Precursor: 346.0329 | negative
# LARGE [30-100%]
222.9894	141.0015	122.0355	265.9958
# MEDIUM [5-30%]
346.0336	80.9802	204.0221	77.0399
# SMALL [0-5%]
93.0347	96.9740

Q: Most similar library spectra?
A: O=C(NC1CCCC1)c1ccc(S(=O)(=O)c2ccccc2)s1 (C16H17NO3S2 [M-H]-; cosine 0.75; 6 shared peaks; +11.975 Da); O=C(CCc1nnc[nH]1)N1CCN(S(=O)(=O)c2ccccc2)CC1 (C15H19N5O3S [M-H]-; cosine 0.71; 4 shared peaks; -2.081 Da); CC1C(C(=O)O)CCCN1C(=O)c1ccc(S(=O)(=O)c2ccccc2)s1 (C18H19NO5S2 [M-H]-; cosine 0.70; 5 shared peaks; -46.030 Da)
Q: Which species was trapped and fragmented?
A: [M-H]-
Q: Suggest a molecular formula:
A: C15H13N3O3S2
Q: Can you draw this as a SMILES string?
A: c1(S(=O)(=O)c2ccc(C(=O)NCc3ncc[nH]3)s2)ccccc1
Q: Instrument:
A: Bruker timsTOF Pro 2
Q: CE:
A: 20/40/60 eV combined
Q: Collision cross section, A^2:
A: 181.2
